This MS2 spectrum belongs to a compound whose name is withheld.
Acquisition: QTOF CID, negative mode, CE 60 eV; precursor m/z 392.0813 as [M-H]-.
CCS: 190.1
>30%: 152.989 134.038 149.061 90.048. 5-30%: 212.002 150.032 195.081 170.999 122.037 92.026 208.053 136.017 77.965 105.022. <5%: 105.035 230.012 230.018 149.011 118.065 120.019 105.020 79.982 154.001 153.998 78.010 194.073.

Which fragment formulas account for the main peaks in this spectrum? 212.002 C8H6NO4S-, 150.032 C8H6O3-, 149.061 C9H9O2-, 134.038 C8H6O2-, 122.037 C7H6O2-, 92.026 C6H4O-, 90.048 C7H6-, 77.965 NO2S-. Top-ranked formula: C18H19NO7S. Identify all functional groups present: carboxylic acid; ester; methoxy; sulfonamide; benzene ring. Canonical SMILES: COC(=O)c1ccc(OC)c(S(=O)(=O)NCCc2ccc(C(=O)O)cc2)c1.
